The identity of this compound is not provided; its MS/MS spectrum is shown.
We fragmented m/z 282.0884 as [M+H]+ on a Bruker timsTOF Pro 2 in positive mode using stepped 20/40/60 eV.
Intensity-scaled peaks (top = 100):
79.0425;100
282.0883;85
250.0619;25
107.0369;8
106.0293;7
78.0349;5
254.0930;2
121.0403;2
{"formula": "C15H11N3O3", "groups": "ester, methoxy, benzene ring, pyridine", "smiles": "COC(=O)c1cccc(-c2noc(-c3ccncc3)n2)c1"}
